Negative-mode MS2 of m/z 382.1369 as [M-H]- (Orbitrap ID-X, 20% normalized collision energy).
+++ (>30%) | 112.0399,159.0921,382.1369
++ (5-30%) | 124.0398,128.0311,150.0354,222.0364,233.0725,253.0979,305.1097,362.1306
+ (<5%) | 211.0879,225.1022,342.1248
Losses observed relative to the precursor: FH (hydrogen fluoride) to 362.1306. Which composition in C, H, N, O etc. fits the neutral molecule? C21H19F2N3O2. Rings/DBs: 13. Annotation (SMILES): CN(Cc1cc2ccccc2[nH]1)C(=O)C1CC(=O)N(c2c(F)cccc2F)C1.
